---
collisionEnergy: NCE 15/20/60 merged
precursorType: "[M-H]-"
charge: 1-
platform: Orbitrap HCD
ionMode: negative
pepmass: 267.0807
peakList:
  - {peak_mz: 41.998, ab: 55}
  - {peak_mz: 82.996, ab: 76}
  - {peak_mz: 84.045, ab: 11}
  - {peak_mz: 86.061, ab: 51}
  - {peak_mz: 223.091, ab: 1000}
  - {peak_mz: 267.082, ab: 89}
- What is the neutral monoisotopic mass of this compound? 268.0882
- Candidate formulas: C12H16N2O3S (-0.7 ppm), C7H17ClN6OS (+2.5 ppm), C13H9FN6 (+2.6 ppm), C20H12O (-3.1 ppm), C9H14F2N2O5 (+3.4 ppm); 13 CHNOPSFCl formulas within 5 ppm
- Formula: C12H16N2O3S
- Precursor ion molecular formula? C12H15N2O3S-
- NEUTRAL_LOSSES: CO2 (carbon dioxide) to 223.091
- Motif-indicating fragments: 41.998 = cyanate
- Tentative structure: CC1(C)C(=O)NCCN1Cc1ccsc1C(=O)O
